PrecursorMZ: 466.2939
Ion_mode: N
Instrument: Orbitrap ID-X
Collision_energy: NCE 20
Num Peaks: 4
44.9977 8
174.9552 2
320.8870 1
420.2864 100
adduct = [M+HCOO]-
neutral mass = 421.2954
formula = C24H35N7
smiles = CCN(CC)CCCC(C)Nc1nc(C)cc(Nc2ccc3nc(C)cc(N)c3c2)n1
